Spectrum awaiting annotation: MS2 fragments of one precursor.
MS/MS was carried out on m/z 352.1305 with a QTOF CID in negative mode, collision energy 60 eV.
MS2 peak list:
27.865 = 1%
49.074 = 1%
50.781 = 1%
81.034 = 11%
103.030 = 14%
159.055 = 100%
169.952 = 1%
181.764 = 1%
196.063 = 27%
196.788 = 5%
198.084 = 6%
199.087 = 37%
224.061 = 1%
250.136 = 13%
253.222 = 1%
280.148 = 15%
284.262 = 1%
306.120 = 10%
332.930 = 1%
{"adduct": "[M-H]-", "formula": "C19H19N3O4", "smiles": "O=C(Nc1cccc(C(=O)N2CCCCC2C(=O)O)c1)c1ccccn1"}
